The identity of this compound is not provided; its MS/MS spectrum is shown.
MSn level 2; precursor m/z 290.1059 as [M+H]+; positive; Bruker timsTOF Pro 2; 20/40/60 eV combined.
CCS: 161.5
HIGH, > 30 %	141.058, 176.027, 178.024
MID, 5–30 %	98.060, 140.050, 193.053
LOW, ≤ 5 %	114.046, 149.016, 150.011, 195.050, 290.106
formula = C15H16ClN3O
smiles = CN1CC(NCc2ccc(Cl)c3cccnc23)CC1=O
name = 4-{[(5-chloroquinolin-8-yl)methyl]amino}-1-methylpyrrolidin-2-one
